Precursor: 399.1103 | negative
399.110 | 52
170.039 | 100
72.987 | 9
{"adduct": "[M-H]-", "neutral_mass": "400.1181", "formula": "C17H19F3N4O2S", "fragments": "170.039 C6H8N3OS-", "rdbe": "9", "smiles": "n1nc(NC(=O)NCC(C)c2ccc(C(F)(F)F)cc2)sc1C1CCCO1", "name": "3-[5-(oxolan-2-yl)-1,3,4-thiadiazol-2-yl]-1-{2-[4-(trifluoromethyl)phenyl]propyl}urea", "instrument": "Bruker timsTOF Pro 2", "collision_energy": "stepped 20/40/60 eV", "ccs": "200.3"}
